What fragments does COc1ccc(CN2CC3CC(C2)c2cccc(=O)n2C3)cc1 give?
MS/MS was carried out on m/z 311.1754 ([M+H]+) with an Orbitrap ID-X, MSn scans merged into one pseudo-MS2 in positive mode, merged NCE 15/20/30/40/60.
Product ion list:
51.0229|0.04 [C4H3+]
52.0307|0.03 [C4H4+]
65.0385|0.03 [C5H5+]
77.0384|0.03 [C6H5+]
78.0463|0.27 [C6H6+]
91.0540|0.09 [C7H7+]
95.0489|0.08 [C6H7O+]
105.0445|0.02
106.0411|0.02 [C7H6O+]
121.0645|1.00 [C8H9O+]
311.1754|0.13 [C19H23N2O2+]
